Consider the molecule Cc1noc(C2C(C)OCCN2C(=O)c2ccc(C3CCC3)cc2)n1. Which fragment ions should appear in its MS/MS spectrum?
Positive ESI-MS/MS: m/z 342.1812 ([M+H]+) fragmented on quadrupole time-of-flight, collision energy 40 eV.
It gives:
strong (>30%): 131.050 [C9H7O+] 159.081 [C11H11O+]
medium (5-30%): 103.055 [C8H7+]
Collision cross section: 185.7
